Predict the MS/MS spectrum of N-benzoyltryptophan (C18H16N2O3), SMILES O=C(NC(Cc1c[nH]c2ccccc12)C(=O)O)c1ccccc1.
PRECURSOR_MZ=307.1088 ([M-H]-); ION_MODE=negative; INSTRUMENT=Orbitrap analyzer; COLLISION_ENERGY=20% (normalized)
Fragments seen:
307.108/100;178.050/47;263.118/25;120.045/11;134.060/6;116.050/3;160.040/2
